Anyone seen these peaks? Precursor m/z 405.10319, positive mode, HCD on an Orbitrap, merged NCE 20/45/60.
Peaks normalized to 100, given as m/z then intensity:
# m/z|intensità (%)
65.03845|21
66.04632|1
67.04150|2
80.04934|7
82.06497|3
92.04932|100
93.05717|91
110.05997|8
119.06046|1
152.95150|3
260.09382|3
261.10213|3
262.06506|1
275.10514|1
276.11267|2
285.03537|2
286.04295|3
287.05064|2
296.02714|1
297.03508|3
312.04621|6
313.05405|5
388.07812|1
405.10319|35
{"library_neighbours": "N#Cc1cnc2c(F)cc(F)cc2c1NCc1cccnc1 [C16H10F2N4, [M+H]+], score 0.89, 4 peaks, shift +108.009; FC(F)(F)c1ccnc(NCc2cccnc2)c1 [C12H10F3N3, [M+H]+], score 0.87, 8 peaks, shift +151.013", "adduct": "[M+H]+", "candidate_formulas": "C21H14ClFN6 (+1.6 ppm), C12H21N8O2PS2 (-1.8 ppm), C13H12F4N8O3 (-2.3 ppm), C10H21F4N2O8P (-3.1 ppm); 110 CHNOPSFCl formulas within 5 ppm", "formula": "C21H14ClFN6", "precursor_ion": "C21H15ClFN6+", "smiles": "N#Cc1cnc2cnc(NCc3cccnc3)cc2c1Nc1ccc(F)c(Cl)c1", "name": "Tpl2 Kinase Inhibitor"}
